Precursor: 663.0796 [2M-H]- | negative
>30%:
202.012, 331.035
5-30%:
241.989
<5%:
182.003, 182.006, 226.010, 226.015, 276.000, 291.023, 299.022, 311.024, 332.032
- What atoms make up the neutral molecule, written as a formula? C13H11F3N2O3S
- Identify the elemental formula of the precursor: C26H21F6N4O6S2-
- Structure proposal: COCc1nc(C(=O)Nc2cc(C(F)(F)F)ccc2O)cs1
- Can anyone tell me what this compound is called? N-[2-hydroxy-5-(trifluoromethyl)phenyl]-2-(methoxymethyl)-1,3-thiazole-4-carboxamide
- Instrument: Bruker timsTOF Pro 2
- Collision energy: 60 eV
- Collision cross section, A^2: 228.2
